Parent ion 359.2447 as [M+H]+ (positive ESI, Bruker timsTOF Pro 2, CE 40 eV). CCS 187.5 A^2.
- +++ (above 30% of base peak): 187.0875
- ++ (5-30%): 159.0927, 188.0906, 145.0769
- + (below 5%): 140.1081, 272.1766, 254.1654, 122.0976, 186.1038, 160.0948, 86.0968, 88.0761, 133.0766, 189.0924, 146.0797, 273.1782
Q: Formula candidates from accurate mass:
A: C20H30N4O2 (+1.5 ppm), C15H30F4N4O (+5.2 ppm), C19H34O6 (+5.3 ppm); 25 CHNOPSFCl formulas within 10 ppm
Q: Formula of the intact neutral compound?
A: C20H30N4O2
Q: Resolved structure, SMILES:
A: n1c(CCCC(=O)NCC(C)(CC)N2CCOCC2)[nH]c2ccccc12
